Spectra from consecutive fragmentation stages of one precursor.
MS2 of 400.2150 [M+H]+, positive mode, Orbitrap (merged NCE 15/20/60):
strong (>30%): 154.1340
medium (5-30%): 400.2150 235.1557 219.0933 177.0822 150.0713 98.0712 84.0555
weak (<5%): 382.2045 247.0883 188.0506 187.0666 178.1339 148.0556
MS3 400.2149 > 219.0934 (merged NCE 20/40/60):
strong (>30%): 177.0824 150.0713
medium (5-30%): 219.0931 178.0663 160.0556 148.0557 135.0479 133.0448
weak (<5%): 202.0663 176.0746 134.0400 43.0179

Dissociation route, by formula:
C21H27FN5O2+ -(C9H15N3O)-> C12H12FN2O+
formula: C21H26FN5O2
smiles: CC(=O)NC(Cc1c[nH]c2cc(F)ccc12)C(=O)Nc1cc(CC(C)(C)C)[nH]n1
